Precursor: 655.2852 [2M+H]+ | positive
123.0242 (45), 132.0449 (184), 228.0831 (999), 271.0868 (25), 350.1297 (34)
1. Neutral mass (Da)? 327.1383
2. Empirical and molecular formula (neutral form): C18H18FN3O2
3. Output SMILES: c1cc(F)ccc1C(=O)Nc1cccc(CNC(=O)NC2CC2)c1
4. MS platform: Bruker timsTOF Pro 2
5. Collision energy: 60 eV
6. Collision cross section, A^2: 249.8
